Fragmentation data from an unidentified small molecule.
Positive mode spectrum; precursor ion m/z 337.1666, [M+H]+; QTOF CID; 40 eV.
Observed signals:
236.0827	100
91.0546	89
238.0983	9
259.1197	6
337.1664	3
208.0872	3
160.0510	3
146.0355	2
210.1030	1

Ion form [M+H]+; neutral M computed as 337.1666 - 1.0073 = 336.1593.
Considering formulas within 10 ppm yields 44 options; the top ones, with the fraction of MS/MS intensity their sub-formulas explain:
C19H20N4O2 +2.1 ppm, 100%
C17H25N2O3P -2.8 ppm, 100%
C18H25ClN2O2 -3.4 ppm, 100%
C12H17FN10O +6.7 ppm, 100%
Coverage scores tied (C19H20N4O2, C17H25N2O3P); formula set to C19H20N4O2 (+2.1 ppm, RDBE 12).
Given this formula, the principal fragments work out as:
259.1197 C13H15N4O2+, loss of benzene (C6H6)
238.0983 C14H12N3O+, loss of C5H9NO
236.0827 C14H10N3O+, loss of C5H11NO
208.0872 C13H10N3+, loss of C6H11NO2
91.0546 C7H7+, loss of C12H14N4O2; benzyl/tropylium
The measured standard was 1-benzyl-N-[(oxolan-2-yl)methyl]-1H-pyrazolo[3,4-b]pyridine-5-carboxamide (C19H20N4O2), SMILES O=C(NCC1CCCO1)c1cnc2c(cnn2Cc2ccccc2)c1.
